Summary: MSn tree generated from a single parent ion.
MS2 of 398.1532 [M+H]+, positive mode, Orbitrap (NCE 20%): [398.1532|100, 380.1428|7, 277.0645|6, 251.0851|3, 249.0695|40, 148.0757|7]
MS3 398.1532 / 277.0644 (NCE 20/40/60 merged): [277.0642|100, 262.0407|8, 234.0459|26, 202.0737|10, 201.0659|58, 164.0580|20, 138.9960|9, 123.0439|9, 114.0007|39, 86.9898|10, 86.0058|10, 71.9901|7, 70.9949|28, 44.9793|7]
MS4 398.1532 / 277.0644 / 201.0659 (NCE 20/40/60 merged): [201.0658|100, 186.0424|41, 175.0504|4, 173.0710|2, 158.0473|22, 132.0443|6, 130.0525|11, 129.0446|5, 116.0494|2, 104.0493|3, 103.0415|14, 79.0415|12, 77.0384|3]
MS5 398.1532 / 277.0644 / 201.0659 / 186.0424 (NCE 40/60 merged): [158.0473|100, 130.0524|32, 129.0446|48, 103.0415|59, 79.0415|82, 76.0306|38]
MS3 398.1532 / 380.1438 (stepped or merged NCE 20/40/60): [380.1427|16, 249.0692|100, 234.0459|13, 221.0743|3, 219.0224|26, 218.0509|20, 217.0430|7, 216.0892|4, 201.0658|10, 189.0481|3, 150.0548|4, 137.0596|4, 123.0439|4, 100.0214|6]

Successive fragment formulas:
C21H24N3O3S+, minus C8H11N gives C13H13N2O3S+
C21H24N3O3S+, minus H2O gives C21H22N3O2S+
Formula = C21H23N3O3S
Smiles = COc1ccc(OC)c(Nc2nc(CC(=O)Nc3cccc(C)c3C)cs2)c1
